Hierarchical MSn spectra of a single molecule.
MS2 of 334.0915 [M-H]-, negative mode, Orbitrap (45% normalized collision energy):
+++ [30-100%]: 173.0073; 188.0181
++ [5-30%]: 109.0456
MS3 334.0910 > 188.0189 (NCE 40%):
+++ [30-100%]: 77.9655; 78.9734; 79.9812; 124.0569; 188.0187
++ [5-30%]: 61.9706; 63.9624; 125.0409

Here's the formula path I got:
C17H17FNO3S- -(C10H10O)-> C7H7FNO2S-
Neutral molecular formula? C17H18FNO3S. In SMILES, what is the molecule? Cc1cc(F)ccc1S(=O)(=O)NCC1(O)Cc2ccccc2C1.
